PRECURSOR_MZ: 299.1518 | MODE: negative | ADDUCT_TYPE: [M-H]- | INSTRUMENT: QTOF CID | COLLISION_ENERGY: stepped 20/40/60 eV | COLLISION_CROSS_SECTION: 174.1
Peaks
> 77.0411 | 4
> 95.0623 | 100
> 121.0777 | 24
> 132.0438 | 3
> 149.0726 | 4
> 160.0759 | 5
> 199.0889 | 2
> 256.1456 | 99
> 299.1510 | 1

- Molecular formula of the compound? C16H20N4O2
- Connectivity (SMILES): Cc1cc(C)n(C(C)C(=O)NC(C(N)=O)c2ccccc2)n1
